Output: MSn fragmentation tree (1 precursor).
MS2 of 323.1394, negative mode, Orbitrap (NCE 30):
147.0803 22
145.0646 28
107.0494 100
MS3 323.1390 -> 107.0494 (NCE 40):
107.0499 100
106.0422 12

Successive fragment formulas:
C19H19N2O3- -(C12H12N2O2)-> C7H7O-
Adduct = [M-H]-
Formula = C19H20N2O3
Smiles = Cc1ccc(OCC(=O)NN=C2CCOc3c(C)cccc32)cc1
